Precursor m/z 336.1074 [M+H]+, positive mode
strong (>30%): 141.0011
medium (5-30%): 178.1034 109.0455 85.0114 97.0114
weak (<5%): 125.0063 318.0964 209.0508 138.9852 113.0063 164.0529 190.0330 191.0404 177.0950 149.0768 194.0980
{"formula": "C17H18FNO3S", "fragments": "178.1034 C11H13FN+, 109.0455 C7H6F+", "rdbe": "9", "smiles": "O=C(O)c1sccc1CN1CCC(O)(Cc2ccc(F)cc2)C1", "instrument": "Bruker timsTOF Pro 2", "collision_energy": "40 eV", "ccs": "174.7"}
